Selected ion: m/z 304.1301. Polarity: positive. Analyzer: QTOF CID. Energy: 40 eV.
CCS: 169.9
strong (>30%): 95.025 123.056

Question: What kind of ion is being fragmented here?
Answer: [M+H]+
Question: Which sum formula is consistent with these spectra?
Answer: C15H17N3O4
Question: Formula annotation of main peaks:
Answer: 123.056 C6H7N2O+, 95.025 C4H3N2O+
Question: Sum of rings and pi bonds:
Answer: 9
Question: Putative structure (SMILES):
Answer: CCn1ccc(C(=O)N(C)c2ccc(OCC(=O)O)cc2)n1
Question: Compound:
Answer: 2-[4-(N-methyl-1-ethyl-1H-pyrazole-3-amido)phenoxy]acetic acid
